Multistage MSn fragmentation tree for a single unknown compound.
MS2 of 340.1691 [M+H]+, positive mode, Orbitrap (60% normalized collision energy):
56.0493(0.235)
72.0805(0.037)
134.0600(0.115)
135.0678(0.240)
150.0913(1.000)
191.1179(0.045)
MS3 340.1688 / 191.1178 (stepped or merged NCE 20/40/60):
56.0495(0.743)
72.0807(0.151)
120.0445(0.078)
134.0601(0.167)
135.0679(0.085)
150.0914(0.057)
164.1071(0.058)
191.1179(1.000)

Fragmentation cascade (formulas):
C16H26N3O3S+, minus C5H11NO2S gives C11H15N2O+
Formula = C16H25N3O3S
Smiles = COc1ccccc1N1CCN(S(=O)(=O)N2CCC(C)C2)CC1
